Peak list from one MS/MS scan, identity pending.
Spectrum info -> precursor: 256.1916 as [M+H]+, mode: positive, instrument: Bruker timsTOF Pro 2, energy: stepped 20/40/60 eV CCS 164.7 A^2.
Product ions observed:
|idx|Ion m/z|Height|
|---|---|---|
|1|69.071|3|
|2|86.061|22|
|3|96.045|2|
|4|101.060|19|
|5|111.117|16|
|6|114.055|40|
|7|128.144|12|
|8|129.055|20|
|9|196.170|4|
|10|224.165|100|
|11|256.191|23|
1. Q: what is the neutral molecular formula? C14H25NO3
2. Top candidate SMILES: COC(=O)CCCC(=O)NC1CCC(C)(C)CC1
